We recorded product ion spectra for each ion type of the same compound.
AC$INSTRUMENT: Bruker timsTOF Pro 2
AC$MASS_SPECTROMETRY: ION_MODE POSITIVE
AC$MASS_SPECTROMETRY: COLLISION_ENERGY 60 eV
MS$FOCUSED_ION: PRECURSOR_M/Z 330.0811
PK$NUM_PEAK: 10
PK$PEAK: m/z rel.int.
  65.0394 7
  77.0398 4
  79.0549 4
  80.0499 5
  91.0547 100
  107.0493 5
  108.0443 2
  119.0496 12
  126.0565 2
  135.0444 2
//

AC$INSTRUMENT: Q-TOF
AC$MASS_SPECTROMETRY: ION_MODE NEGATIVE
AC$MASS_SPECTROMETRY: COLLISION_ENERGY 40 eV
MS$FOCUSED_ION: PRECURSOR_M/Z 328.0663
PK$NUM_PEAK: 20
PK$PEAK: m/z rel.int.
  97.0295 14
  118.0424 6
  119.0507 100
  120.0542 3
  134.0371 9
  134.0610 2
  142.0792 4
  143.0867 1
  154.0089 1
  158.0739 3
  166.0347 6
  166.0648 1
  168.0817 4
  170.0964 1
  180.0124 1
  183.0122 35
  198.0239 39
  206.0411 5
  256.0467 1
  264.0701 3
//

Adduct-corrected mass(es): 329.0738 from 330.0811 as [M+H]+, 329.0736 from 328.0663 as [M-H]-.
MolecularFormula: C14H16FNO5S. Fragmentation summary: from the [M-H]- precursor, 198.0239 C5H9FNO4S-; 183.0122 C8H7O3S-; 166.0347 C5H9FNO2S-; 119.0507 C8H7O-; 97.0295 C5H5O2-. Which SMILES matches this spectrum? O=C(O)C(F)C1CCN(S(=O)(=O)c2cccc3c2OCC3)C1. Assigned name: 2-[1-(2,3-dihydro-1-benzofuran-7-sulfonyl)pyrrolidin-3-yl]-2-fluoroacetic acid.
